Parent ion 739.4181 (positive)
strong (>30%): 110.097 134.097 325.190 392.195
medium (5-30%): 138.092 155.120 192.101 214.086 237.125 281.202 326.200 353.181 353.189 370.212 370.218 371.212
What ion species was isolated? [2M+H]+. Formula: C21H27N3O3. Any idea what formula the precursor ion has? C42H55N6O6+. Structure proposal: Cc1cccc(N2CC(C(=O)N3CC4CCCC4C3C(N)=O)CC2=O)c1C. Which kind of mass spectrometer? Bruker timsTOF Pro 2. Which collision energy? 60 eV. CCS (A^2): 265.9.
